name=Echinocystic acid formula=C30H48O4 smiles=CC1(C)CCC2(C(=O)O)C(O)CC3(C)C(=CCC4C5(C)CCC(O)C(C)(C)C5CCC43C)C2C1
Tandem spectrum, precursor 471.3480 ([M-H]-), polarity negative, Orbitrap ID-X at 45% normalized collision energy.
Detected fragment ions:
strong (>30%): 407.330 [C29H43O-] 471.347 [C30H47O4-]
medium (5-30%): 60.993 425.341 [C29H45O2-]
